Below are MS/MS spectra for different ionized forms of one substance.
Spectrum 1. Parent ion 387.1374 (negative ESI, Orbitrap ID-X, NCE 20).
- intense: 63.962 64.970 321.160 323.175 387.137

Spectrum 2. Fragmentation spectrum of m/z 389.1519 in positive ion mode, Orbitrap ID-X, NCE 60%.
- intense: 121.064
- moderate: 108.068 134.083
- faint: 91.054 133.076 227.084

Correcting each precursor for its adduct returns 388.1447 from 387.1374 as [M-H]-; 388.1446 from 389.1519 as [M+H]+.
{"formula": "C20H24N2O4S", "fragments": "from the [M-H]- precursor, 323.175 C20H23N2O2-, 321.160 C20H21N2O2-, 64.970 HO2S-, 63.962 O2S-", "smiles": "COc1ccc(CCC(=O)Nc2ccc(N3CCCCS3(=O)=O)cc2)cc1"}
